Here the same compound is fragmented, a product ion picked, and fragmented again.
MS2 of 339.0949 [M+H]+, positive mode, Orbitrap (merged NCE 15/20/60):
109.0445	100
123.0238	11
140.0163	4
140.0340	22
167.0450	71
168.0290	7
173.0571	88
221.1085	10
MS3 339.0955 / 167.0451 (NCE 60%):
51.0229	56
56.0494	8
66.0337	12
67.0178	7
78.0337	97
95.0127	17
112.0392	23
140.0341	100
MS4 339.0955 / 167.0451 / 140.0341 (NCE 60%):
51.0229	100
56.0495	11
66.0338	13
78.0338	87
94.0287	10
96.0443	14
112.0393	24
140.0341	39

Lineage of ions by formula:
C16H14F3N2O3+, minus C9H7F3 gives C7H7N2O3+, minus CHN gives C6H6NO3+
formula	C16H13F3N2O3
smiles	O=C(O)c1ccc(C(=O)NC(CC(F)(F)F)c2ccccc2)nc1
